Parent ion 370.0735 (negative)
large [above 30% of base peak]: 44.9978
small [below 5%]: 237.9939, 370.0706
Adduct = [M+HCOO]-
Formula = C15H17Cl2N3O
Class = Cinnamyl alcohols
Groups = alcohol; benzene ring; aryl chloride
Smiles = CC(C)(C)C(O)C(=Cc1ccc(Cl)cc1Cl)n1cncn1
Name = Diniconazole
Instrument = Orbitrap ID-X
Collision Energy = merged NCE 15/20/60
